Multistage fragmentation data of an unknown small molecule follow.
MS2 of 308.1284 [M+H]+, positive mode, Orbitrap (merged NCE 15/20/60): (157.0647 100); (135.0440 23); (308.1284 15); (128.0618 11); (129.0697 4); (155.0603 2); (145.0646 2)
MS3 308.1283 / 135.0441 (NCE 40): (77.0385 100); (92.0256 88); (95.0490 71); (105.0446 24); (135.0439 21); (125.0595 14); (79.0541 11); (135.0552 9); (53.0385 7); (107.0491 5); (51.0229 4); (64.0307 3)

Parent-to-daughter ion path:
C19H18NO3+, minus C11H11NO gives C8H7O2+
{"formula": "C19H17NO3", "name": "N-(4-(furan-3-yl)benzyl)-4-methoxybenzamide", "smiles": "COc1ccc(C(=O)NCc2ccc(-c3ccoc3)cc2)cc1"}
